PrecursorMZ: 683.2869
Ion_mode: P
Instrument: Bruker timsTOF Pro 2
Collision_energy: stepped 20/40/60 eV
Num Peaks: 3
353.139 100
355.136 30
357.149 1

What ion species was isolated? [2M+Na]+. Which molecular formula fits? C19H23ClN2O. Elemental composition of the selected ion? C38H46Cl2N4NaO2+. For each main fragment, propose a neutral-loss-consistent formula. 353.139 C19H23ClN2NaO+. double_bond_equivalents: 9.
